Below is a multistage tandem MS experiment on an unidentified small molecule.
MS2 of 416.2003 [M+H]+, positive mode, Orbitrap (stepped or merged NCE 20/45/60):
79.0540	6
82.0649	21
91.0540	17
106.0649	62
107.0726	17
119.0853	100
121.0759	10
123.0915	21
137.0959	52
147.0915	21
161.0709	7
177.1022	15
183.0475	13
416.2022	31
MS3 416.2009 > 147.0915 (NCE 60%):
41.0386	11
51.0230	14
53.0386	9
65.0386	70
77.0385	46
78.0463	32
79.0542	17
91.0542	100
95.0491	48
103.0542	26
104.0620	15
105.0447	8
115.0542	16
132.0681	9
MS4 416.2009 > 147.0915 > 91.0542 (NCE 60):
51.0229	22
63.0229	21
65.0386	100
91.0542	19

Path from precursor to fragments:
C22H30N3O3S+ -(C13H19NO3S)-> C9H11N2+ -(C2H4N2)-> C7H7+
Molecular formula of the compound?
C22H29N3O3S
Deduced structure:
Cc1cc(C)c(S(=O)(=O)N2CCC(C(=O)NCc3ccc(C)nc3)CC2)c(C)c1
